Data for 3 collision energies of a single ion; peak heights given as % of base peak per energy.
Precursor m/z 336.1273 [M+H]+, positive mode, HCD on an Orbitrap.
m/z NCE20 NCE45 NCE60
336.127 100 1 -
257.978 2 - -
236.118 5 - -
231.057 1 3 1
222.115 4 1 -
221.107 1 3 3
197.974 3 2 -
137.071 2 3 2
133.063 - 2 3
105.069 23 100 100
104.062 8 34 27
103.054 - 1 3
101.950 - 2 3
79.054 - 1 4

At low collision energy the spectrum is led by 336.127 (C18H18N5S+); at high energy, 105.069 (C8H9+) takes over.
So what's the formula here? C18H17N5S
Structure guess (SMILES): c1(-c2ccc(NCc3ccccc3C)cc2)nn2c(C)nnc2s1
